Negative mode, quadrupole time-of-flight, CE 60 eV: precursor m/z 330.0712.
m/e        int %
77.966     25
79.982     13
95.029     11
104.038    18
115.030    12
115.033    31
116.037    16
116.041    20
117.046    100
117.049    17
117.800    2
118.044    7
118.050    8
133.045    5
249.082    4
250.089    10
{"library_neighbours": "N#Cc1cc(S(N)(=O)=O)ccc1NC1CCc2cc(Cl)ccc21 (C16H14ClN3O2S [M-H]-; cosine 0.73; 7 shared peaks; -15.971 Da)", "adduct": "[M-H]-", "formula": "C16H14FN3O2S", "fragments": "117.046 C7H5N2-, 116.037 C7H4N2-, 77.966 NO2S-", "name": "3-cyano-4-[(4-fluoro-2,3-dihydro-1H-inden-1-yl)amino]benzene-1-sulfonamide", "smiles": "N#Cc1cc(S(N)(=O)=O)ccc1NC1CCc2c(F)cccc21"}
